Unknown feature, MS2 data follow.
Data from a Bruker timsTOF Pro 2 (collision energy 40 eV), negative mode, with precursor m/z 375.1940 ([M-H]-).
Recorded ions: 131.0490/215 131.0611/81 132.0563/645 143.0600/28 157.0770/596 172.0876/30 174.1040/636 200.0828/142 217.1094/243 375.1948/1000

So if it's [M-H]-, the molecule itself is 375.1940 + 1.0073 = 376.2013 Da.
59 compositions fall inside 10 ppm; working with C21H24N6O (+0.3 ppm; RDBE 13).
Assign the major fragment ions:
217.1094 C11H13N4O-, loss of C10H10N2
200.0828 C11H10N3O-, loss of C10H13N3
174.1040 C10H12N3-, loss of C11H11N3O
157.0770 C10H9N2-, loss of C11H14N4O
132.0563 C7H6N3-, loss of C14H17N3O
131.0611 C8H7N2-, loss of C13H16N4O
Bond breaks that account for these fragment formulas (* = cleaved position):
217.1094 *NC(=O)c1cc2cnn(C(C)C)c2nc1C
157.0770 *CCCc1nc2ccccc2[nH]1
132.0563 *c1cc2cnn(*)c2nc1C
131.0611 *Cc1nc2ccccc2[nH]1
The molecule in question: N-[3-(1H-1,3-benzodiazol-2-yl)propyl]-6-methyl-1-(propan-2-yl)-1H-pyrazolo[3,4-b]pyridine-5-carboxamide (C21H24N6O), SMILES N(CCCc1nc2ccccc2[nH]1)C(=O)c1cc2cnn(C(C)C)c2nc1C.
